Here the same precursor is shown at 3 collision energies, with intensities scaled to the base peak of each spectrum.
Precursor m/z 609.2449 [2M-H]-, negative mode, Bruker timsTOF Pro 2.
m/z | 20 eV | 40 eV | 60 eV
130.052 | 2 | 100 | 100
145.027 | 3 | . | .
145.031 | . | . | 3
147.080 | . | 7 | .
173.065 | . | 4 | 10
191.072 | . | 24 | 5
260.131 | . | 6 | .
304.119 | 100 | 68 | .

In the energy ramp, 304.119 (C16H18NO5-) starts as the base peak and 130.052 (C5H8NO3-) ends as it.
1. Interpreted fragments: 304.119 C16H18NO5-; 191.072 C11H11O3-; 130.052 C5H8NO3-
2. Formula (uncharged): C16H19NO5
3. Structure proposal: O=C(O)C1COCCN1C(=O)Cc1ccc2c(c1)CCCO2
